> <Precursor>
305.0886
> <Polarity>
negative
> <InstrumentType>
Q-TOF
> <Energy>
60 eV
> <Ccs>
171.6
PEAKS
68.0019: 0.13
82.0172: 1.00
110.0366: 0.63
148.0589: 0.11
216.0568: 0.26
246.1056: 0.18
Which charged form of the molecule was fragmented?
[M-H]-
What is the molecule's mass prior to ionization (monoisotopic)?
306.0951
Looking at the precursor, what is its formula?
C14H14FN4OS-
Label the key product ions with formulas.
82.0172 C3H2N2O-; 68.0019 C2N2O-
The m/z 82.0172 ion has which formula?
C3H2N2O-
From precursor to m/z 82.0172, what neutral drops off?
C11H12FN2S
Elemental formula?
C14H15FN4OS
double_bond_equivalents:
9
Moieties:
amide; tertiary amine; benzene ring; aryl fluoride
Canonical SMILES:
CC1c2ccc(F)cc2CCN1CC(=O)Nc1nncs1
Any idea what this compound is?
2-(6-fluoro-1-methyl-1,2,3,4-tetrahydroisoquinolin-2-yl)-N-(1,3,4-thiadiazol-2-yl)acetamide
